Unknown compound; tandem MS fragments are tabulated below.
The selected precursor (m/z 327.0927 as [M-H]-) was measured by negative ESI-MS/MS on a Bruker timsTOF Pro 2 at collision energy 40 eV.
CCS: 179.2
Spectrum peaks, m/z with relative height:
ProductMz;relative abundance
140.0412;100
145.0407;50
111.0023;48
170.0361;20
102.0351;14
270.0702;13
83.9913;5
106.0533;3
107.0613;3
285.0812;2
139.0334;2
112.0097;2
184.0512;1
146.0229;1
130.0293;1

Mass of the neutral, [M-H]- basis: 327.0927 + 1.0073 = 328.1000 Da
73 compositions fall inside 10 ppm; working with C16H16N4O2S (+1.8 ppm; RDBE 11).
Product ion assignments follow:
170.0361 C9H4N3O-, loss of C7H11NOS
145.0407 C8H5N2O-, loss of C8H10N2OS
140.0412 C6H8N2S-, loss of C10H7N2O2
111.0023 C4H3N2S-, loss of C12H12N2O2
102.0351 C7H4N-, loss of C9H11N3O2S
83.9913 C3H2NS-, loss of C13H13N3O2
Suggested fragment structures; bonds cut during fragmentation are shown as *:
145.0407 *c1nnc(-c2ccccc2*)o1
140.0412 *Nc1ncc(CCC)s1
111.0023 *Cc1cnc(N*)s1
83.9913 *c1cnc(*)s1
The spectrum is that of 2-(5-methyl-1,3,4-oxadiazol-2-yl)-N-(5-propyl-1,3-thiazol-2-yl)benzamide, C16H16N4O2S, SMILES CCCc1cnc(NC(=O)c2ccccc2-c2nnc(C)o2)s1.
